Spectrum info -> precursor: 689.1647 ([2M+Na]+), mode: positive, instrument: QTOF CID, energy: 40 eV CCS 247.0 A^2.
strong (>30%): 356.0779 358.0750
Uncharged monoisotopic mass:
333.0880
Formula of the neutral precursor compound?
C16H16ClN3O3
Unsaturation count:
10
